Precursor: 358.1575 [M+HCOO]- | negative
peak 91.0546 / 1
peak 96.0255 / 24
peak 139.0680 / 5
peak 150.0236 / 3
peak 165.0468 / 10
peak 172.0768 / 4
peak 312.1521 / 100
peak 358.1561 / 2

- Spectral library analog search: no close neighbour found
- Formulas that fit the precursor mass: C12H28ClN3O2S (+0.7 ppm), C18H20FN3O (+0.8 ppm), C8H18F3N9O (+2.1 ppm), C18H23N3S (-6.3 ppm), C13H23N5O2S (+6.5 ppm); 28 CHNOPSFCl formulas within 10 ppm
- Deduce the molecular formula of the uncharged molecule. C18H20FN3O
- What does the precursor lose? CH2O2 (formic acid from the adduct) to 312.1521
- Identify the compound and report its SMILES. CC(NC(=O)NCC1CC1c1ccccc1)c1cncc(F)c1
- MS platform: Bruker timsTOF Pro 2
- Energy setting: 20/40/60 eV combined
- CCS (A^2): 187.8
